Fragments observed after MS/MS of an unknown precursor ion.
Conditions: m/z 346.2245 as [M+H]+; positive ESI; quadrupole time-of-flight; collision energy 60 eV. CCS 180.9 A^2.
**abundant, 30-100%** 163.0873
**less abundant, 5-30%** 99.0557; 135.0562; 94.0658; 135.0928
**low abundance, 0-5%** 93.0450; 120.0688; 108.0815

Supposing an [M+H]+ ion, M works out to 346.2245 - 1.0073 = 345.2172 Da.
Accurate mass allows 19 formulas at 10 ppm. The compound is C18H27N5O2 (+2.2 ppm, 8 rings plus double bonds).
Formulas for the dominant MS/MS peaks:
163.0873 C9H11N2O+, loss of C9H17N3O
135.0928 C8H11N2+, loss of C10H17N3O2
135.0562 C7H7N2O+, loss of C11H21N3O
99.0557 C4H7N2O+, loss of C14H21N3O
94.0658 C6H8N+, loss of C12H20N4O2
93.0450 C5H5N2+, loss of C13H23N3O2
Likely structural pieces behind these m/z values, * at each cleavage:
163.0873 *C(=O)c1c2c(nn1C)CCCC2
135.0928 *c1c2c(nn1C)CCCC2
99.0557 *CN1CCNC1=O
94.0658 *CC1CCN(*)CC1
All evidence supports C18H27N5O2 with the connectivity c12c(nn(C)c1C(=O)N1CCC(CN3CCNC3=O)CC1)CCCC2.
